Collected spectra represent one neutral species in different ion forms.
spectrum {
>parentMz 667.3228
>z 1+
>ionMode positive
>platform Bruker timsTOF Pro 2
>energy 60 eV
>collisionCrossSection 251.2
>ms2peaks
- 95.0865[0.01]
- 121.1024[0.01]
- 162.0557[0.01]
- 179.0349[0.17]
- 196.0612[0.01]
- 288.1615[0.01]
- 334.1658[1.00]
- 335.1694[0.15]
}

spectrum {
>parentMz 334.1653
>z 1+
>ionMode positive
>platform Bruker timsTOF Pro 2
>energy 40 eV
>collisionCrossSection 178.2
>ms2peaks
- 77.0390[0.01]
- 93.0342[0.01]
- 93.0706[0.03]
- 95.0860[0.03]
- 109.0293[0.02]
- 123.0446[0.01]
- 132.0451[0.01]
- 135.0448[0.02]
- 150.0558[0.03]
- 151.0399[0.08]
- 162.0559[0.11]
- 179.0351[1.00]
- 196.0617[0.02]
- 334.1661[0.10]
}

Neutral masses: 333.1578 from 667.3228 as [2M+H]+, 333.1580 from 334.1653 as [M+H]+.
- Give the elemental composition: C18H23NO5
- Write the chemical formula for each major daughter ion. from the [M+H]+ precursor, 179.0351 C9H7O4+; 162.0559 C9H8NO2+; 151.0399 C8H7O3+
- Give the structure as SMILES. O=C(O)COc1cccc(C(=O)N2CCC3(CCOCC3)C2C)c1
